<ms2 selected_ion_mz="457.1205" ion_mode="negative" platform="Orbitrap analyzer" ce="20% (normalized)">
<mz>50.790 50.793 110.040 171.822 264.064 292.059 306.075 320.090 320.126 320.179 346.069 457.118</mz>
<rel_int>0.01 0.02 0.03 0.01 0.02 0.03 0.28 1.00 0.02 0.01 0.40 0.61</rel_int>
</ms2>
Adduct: [M-H]-
Candidate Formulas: C26H19FN2O5 (-0.1 ppm), C18H29ClF2N2O3S2 (+0.3 ppm), C17H24ClF4N4O2P (+3.5 ppm), C25H24ClFO5 (-4.0 ppm), C16H29Cl2FN6S2 (+4.7 ppm); 167 CHNOPSFCl formulas within 5 ppm
Formula: C26H19FN2O5
Groups: amide; ketone; benzene ring; pyridine; aryl fluoride
Smiles: O=C(Cn1cc(C(=O)c2ccccc2)c(=O)c2cc3c(cc21)OCCO3)Nc1ccc(F)cc1
